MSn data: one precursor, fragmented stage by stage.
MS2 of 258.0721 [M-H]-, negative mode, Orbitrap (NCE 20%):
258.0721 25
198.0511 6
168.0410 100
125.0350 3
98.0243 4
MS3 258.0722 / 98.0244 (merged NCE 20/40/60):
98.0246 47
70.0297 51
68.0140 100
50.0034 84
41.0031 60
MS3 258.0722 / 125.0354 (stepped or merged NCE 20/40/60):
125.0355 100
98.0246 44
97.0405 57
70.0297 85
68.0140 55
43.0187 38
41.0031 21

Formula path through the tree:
C9H12N3O6-, minus C4H7NO4 gives C5H5N2O2-
Composition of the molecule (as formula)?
C9H13N3O6
Ontology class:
3-ribofuranosylpyrazoles
Proposed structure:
NC(=O)c1n[nH]c(C2OC(CO)C(O)C2O)c1O
Chemical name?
Pyrazofurin
Dominant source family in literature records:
Streptomycetaceae
